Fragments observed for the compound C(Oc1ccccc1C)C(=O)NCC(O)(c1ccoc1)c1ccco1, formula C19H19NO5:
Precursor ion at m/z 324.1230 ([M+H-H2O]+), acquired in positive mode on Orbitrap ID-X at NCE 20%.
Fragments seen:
188.0704 100,
121.0646 52,
160.0754 51,
176.0705 31,
296.1280 25,
324.1230 20,
148.0754 12,
217.0733 12
